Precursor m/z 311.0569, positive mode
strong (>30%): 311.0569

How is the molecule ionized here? [M+H]+. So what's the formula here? C13H9F3N4S. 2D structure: C(F)(F)(F)c1cccc(-c2nnc3sc(C4CC4)nn23)c1. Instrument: Orbitrap ID-X. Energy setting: NCE 20%.
